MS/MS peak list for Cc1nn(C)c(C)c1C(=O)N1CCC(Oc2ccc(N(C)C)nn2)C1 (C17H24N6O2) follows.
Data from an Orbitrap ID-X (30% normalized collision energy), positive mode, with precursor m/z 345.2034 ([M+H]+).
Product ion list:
MAJOR, >30%: [137.0704 [C7H9N2O+]]
MODERATE, 5-30%: [206.1282 [C11H16N3O+],96.0438 [C5H6NO+],140.0811 [C6H10N3O+]]
